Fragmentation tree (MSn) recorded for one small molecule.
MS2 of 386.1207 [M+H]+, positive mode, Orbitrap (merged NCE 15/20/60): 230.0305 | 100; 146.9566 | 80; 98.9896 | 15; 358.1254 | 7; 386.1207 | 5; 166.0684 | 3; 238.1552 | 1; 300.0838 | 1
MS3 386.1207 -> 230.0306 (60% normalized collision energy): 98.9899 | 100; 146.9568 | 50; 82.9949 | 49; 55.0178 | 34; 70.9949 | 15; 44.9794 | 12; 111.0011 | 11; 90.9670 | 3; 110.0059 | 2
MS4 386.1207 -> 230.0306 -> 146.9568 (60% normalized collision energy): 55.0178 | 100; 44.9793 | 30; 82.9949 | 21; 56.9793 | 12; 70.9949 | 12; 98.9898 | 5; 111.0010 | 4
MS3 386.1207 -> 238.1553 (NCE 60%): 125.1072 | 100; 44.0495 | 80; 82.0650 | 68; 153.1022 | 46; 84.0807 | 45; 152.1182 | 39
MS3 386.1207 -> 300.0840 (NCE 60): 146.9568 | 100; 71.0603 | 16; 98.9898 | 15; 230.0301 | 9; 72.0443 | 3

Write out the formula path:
C16H24N3O4S2+ -(C7H12N2O2)-> C9H12NO2S2+ -(C5H9N)-> C4H3O2S2+
C16H24N3O4S2+ -(C4H4O2S2)-> C12H20N3O2+
C16H24N3O4S2+ -(C4H6O2)-> C12H18N3O2S2+
formula: C16H23N3O4S2
smiles: CC1(C)C(=O)NCCN1C(=O)C1CCCCN1S(=O)(=O)c1cccs1
